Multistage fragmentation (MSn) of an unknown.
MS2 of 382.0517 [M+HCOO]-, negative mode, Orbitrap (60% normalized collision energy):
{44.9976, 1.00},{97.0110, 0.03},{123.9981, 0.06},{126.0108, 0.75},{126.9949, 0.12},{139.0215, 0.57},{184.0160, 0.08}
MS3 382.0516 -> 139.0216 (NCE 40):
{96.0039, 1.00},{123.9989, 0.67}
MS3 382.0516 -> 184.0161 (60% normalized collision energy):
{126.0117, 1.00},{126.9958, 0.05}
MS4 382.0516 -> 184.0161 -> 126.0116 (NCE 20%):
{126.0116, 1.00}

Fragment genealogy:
C17H17ClNO5S- -(C10H10ClNO4)-> C7H7OS-
C17H17ClNO5S- -(C9H10O3S)-> C8H7ClNO2- -(C2H2O2)-> C6H5ClN-
FORMULA	C16H16ClNO3S
SMILES	c1(CCNC(=O)COc2ccc(Cl)cc2)ccc(C(C)=O)s1
